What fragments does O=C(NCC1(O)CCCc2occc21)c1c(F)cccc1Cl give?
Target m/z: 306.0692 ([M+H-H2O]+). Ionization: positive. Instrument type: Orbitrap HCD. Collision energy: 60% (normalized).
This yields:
156.9849 = 1.00 "C7H3ClFO+" | 133.0645 = 0.07 "C9H9O+" | 105.0696 = 0.16 "C8H9+" | 79.0539 = 0.03 "C6H7+"
